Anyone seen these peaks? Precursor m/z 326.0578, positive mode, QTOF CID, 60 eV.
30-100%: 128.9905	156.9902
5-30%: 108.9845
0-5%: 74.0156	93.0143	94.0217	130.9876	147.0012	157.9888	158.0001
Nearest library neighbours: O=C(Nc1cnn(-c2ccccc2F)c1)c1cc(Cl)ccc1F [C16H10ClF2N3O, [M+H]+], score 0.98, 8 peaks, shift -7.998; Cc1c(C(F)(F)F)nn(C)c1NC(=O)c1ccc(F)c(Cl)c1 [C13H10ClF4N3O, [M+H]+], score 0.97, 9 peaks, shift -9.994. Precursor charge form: [M+H]+. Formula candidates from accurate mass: C9H14ClFN5O3P (-0.5 ppm), C16H14ClF2NS (+0.5 ppm), C13H12ClF4NO2 (+3.9 ppm), C19H7N3O3 (+5.5 ppm), C14H7F4N3O2 (+9.5 ppm); 85 CHNOPSFCl formulas within 10 ppm. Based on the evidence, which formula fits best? C13H12ClF4NO2. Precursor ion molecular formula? C13H13ClF4NO2+. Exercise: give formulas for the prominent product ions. 128.9905 C6H3ClF+, 108.9845 C6H2Cl+, 74.0156 C6H2+. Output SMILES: O=C(c1ccc(F)c(Cl)c1)N1CCC(O)(C(F)(F)F)CC1. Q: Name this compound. 1-(3-chloro-4-fluorobenzoyl)-4-(trifluoromethyl)piperidin-4-ol.
